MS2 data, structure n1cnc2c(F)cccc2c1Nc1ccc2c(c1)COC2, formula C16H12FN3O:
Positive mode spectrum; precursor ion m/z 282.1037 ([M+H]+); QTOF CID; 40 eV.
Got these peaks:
174.047 / 37 | 232.088 / 14 | 237.072 / 9 | 251.086 / 17 | 252.094 / 100 | 280.089 / 9 | 282.104 / 14
CCS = 165.6
